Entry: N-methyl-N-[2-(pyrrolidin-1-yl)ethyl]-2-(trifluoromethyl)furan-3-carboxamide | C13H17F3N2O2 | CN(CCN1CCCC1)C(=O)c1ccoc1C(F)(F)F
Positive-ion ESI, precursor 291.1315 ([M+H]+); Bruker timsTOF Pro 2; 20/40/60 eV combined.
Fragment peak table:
107.011	4
135.006	18
163.001	64
220.059	100
291.132	17
Ion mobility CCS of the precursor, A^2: 157.5
